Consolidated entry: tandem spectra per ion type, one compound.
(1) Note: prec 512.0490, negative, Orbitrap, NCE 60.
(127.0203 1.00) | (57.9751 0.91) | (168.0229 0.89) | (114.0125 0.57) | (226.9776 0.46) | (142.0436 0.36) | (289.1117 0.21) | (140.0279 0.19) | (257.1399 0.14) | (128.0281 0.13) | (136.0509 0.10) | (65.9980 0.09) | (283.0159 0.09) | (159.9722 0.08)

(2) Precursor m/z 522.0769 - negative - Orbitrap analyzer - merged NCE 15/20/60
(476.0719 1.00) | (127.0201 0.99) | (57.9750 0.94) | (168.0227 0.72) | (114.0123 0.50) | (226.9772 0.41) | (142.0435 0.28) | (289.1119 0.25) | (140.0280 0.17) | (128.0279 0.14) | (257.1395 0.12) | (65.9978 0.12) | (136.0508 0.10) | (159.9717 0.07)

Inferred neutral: 477.0796 from 512.0490 as [M+Cl]-; 477.0787 from 522.0769 as [M+HCOO]-
Formula	C21H21Cl2N5O2S
Fragments	from the [M+Cl]- precursor, 168.0229 C8H7ClNO-, 140.0279 C7H7ClN-, 128.0281 C4H6N3S-, 114.0125 C3H4N3S-, 57.9751 CNS-
Smiles	CC(NC(=O)CSc1nnc(CC(=O)Nc2ccc(Cl)c(Cl)c2)n1C)c1ccccc1
